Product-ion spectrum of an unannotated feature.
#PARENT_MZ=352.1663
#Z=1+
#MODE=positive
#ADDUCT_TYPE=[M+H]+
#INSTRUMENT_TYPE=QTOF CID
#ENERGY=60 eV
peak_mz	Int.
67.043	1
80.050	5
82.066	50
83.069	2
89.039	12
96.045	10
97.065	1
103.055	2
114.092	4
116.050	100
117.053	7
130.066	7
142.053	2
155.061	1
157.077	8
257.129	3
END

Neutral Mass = 351.1583
Precursor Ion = C20H22N3O3+
Fragments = 157.077 C10H9N2+, 130.066 C9H8N+, 116.050 C8H6N+, 114.092 C6H12NO+, 96.045 C5H6NO+, 89.039 C7H5+, 82.066 C5H8N+, 80.050 C5H6N+
Formula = C20H21N3O3
Rdbe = 12
Groups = amide; methoxy; nitrile; benzene ring; pyridine; pyrrolidine
Smiles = COC1CC(COc2cccnc2)N(C(=O)Cc2ccc(C#N)cc2)C1
Name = 4-{2-[(2S,4R)-4-methoxy-2-[(pyridin-3-yloxy)methyl]pyrrolidin-1-yl]-2-oxoethyl}benzonitrile
